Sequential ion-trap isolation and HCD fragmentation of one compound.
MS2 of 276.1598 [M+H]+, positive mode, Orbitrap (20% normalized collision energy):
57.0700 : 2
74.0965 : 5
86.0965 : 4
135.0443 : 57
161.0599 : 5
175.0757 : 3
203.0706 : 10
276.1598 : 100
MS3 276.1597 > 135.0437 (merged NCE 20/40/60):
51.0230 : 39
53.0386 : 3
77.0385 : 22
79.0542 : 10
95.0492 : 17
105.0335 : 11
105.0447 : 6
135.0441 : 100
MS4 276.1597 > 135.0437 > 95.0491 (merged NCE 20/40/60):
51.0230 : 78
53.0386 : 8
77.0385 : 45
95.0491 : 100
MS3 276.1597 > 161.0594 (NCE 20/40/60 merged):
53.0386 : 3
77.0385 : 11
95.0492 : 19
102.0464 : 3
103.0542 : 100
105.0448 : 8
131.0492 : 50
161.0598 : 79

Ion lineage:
C16H22NO3+ -(C8H15NO)-> C8H7O2+ -(C2O)-> C6H7O+
C16H22NO3+ -(C6H13NO)-> C10H9O2+
formula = C16H21NO3
smiles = CC(C)CNC(=O)CCC=Cc1ccc2c(c1)OCO2
